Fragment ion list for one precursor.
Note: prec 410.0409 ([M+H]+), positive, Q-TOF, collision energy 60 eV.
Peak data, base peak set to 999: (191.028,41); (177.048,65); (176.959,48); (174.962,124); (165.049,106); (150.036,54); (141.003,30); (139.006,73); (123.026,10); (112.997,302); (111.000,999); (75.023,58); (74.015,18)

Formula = C17H16ClN3O3S2
Smiles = Cc1cccc2sc(NC(=O)CN(C)S(=O)(=O)c3ccc(Cl)cc3)nc12
